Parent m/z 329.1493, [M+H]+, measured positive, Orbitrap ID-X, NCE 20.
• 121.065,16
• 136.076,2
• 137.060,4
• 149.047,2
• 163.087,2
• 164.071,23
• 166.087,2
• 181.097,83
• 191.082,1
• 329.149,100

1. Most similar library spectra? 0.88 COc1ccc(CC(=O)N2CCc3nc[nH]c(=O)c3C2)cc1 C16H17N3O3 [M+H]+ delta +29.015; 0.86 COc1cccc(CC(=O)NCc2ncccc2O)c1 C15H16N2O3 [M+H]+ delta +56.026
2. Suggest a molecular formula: C18H20N2O4
3. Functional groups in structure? amide; methoxy; benzene ring
4. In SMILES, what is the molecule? COc1ccc(CC(=O)NN=Cc2cccc(OC)c2OC)cc1
